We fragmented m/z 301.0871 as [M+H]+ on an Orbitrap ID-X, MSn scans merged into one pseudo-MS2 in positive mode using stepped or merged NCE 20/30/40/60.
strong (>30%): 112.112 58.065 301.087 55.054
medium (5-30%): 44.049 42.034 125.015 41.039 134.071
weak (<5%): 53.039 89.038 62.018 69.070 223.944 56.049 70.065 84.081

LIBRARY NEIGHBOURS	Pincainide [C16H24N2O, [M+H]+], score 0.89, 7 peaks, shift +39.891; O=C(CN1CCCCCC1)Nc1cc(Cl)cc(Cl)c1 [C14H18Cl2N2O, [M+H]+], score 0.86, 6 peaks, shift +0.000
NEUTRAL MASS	300.0796
FORMULA	C14H18Cl2N2O
DIAGNOSTIC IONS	125.015 = chlorobenzyl
SMILES	O=C(CN1CCCCCC1)Nc1cc(Cl)ccc1Cl
NAME	2-(azepan-1-yl)-N-(2,5-dichlorophenyl)acetamide
